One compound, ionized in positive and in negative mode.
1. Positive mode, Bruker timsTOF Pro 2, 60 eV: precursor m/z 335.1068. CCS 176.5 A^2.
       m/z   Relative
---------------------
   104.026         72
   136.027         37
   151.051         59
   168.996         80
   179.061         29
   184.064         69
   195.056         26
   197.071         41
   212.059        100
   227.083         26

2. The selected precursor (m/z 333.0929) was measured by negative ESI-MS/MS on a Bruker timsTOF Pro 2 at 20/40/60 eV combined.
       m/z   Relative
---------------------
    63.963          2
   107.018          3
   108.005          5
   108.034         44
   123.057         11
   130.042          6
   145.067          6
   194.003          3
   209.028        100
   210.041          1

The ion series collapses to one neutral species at 334.0995 from 335.1068 as [M+H]+, 334.1002 from 333.0929 as [M-H]-.
1. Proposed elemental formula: C16H18N2O4S
2. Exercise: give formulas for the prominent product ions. from the [M-H]- precursor, 209.028 C10H9O3S-; 123.057 C6H7N2O-; 108.034 C5H4N2O-; 108.005 C6H4S-
3. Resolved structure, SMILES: CCCS(=O)(=O)c1ccccc1C(=O)Nc1ccc(OC)nc1
4. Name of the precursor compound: N-(6-methoxypyridin-3-yl)-2-(propane-1-sulfonyl)benzamide
